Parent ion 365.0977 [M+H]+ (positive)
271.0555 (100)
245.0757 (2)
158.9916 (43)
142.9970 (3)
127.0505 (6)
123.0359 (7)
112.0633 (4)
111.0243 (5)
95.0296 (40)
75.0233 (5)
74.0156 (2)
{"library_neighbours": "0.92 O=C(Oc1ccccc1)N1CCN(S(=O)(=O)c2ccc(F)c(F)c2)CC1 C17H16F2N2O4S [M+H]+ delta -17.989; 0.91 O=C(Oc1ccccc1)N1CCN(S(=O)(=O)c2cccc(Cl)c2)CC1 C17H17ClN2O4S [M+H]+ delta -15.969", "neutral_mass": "364.0893", "candidate_formulas": "C17H23ClF2S2 (+1.8 ppm), C17H17FN2O4S (+3.1 ppm), C20H13F5O (+4.9 ppm), C13H23ClF2O5S (-5.1 ppm), C12H12N8O6 (+6.7 ppm); 137 CHNOPSFCl formulas within 10 ppm", "formula": "C17H17FN2O4S", "groups": "sulfonamide; carbamate; benzene ring; piperazine; aryl fluoride", "smiles": "O=C(Oc1ccccc1)N1CCN(S(=O)(=O)c2ccccc2F)CC1", "instrument": "Bruker timsTOF Pro 2", "collision_energy": "stepped 20/40/60 eV", "ccs": "178.7"}
